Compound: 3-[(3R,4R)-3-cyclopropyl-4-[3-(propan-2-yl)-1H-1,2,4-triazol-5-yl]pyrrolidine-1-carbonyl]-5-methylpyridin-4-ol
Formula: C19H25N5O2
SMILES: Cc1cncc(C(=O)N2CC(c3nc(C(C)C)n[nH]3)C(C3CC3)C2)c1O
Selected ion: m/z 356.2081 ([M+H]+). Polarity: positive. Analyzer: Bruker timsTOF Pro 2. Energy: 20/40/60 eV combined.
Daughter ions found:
ms2 <- data.frame(productMz = c(108.0467, 112.0876, 136.0401, 138.1034, 150.1034, 192.1505, 221.1769, 356.2089),
  y = c(4, 7, 25, 5, 7, 35, 67, 100),
  label = c("C6H6NO+", "C5H10N3+", "C7H6NO2+", "C7H12N3+", "C8H12N3+", "C11H18N3+", "C12H21N4+", "C19H26N5O2+"))
CCS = 187.6
